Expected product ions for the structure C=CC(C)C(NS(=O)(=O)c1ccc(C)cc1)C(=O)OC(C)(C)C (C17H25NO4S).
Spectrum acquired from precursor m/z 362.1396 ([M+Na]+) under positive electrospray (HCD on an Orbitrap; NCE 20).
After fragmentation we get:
# Dominant (>30%)
306.0771 [C13H17NNaO4S+]
# Intermediate (5-30%)
79.0208; 238.0894 [C12H16NO2S+]
